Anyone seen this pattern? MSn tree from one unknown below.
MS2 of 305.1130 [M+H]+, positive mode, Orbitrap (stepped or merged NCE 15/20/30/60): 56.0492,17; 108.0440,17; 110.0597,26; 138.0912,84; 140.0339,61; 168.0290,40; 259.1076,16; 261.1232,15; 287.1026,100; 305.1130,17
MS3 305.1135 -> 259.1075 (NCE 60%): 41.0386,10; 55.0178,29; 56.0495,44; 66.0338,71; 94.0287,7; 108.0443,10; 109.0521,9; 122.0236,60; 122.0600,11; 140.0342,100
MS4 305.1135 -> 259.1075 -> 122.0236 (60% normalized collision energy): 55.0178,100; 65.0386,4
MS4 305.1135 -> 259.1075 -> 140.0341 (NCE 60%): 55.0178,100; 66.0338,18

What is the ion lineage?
C15H17N2O5+ -(CH2O2)-> C14H15N2O3+ -(C8H11NO)-> C6H4NO2+
C15H17N2O5+ -(CH2O2)-> C14H15N2O3+ -(C8H9N)-> C6H6NO3+
{"formula": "C15H16N2O5", "smiles": "N(C(=O)CCc1ocnc1C(=O)O)c1ccc(OCC)cc1"}
